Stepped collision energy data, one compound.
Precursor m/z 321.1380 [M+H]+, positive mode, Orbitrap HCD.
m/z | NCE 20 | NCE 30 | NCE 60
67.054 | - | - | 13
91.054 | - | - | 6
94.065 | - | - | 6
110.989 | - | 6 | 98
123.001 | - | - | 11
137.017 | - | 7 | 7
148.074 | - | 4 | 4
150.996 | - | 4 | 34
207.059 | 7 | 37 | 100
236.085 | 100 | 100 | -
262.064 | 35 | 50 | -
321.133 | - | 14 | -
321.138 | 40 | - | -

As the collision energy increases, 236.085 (C11H14N3OS+) gives way to 207.059 (C10H11N2OS+) as the dominant ion.
fragments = 262.064 C12H12N3O2S+, 236.085 C11H14N3OS+, 207.059 C10H11N2OS+, 150.996 C6H3N2OS+, 123.001 C5H3N2S+, 67.054 C5H7+
formula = C15H20N4O2S
smiles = c1(-c2cccs2)nnc(C2CCCN(C(=O)NC(C)C)C2)o1
